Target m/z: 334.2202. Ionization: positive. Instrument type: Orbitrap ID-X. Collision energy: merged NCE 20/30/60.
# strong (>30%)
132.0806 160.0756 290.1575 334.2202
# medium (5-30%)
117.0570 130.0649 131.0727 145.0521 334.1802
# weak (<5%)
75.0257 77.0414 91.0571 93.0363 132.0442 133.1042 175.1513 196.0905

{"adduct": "[M+H]+", "neutral_mass": "333.2124", "formula": "C19H31NO2Si", "smiles": "C(C)(C)[Si](OC1CCCC(=O)c2cccnc21)(C(C)C)C(C)C"}
